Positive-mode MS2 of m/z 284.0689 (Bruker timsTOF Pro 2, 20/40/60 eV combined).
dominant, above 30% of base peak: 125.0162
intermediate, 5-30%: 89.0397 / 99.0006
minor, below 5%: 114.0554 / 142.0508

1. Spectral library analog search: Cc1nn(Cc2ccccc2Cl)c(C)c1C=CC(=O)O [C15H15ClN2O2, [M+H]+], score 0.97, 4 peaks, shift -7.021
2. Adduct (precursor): [M+H]+
3. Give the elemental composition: C13H14ClNO4
4. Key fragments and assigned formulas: 125.0162 C7H6Cl+, 89.0397 C7H5+
5. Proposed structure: Clc1ccccc1COCC(=O)NC1(C(=O)O)CC1
6. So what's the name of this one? 1-{2-[(2-chlorophenyl)methoxy]acetamido}cyclopropane-1-carboxylic acid
